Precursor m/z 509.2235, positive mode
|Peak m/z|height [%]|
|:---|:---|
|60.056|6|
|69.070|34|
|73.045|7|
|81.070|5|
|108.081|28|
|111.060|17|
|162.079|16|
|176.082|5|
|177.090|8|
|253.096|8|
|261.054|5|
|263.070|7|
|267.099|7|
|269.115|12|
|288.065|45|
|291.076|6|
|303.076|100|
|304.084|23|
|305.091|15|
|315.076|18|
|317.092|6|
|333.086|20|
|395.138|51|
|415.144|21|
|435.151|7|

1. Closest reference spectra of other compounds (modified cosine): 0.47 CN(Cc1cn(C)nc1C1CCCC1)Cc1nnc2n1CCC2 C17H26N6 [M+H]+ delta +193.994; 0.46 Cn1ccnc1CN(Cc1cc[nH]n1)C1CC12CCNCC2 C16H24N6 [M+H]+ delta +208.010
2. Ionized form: [M+H]+
3. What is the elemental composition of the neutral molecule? C24H31ClF2N6O2
4. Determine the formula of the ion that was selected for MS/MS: C24H32ClF2N6O2+
5. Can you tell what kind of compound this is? Organoheterocyclic compounds / Benzimidazoles
6. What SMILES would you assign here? CC1CN(c2ncc(Cl)c(Nc3ccc4c(c3)n(CCC(C)(C)O)c(=O)n4C)n2)CC(C)C1(F)F
7. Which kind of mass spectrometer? Orbitrap ID-X
8. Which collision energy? 60% (normalized)
